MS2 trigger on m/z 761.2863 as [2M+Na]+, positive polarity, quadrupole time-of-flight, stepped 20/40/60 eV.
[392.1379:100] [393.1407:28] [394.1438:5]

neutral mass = 369.1477
formula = C23H19N3O2
fragments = 392.1379 C23H19N3NaO2+
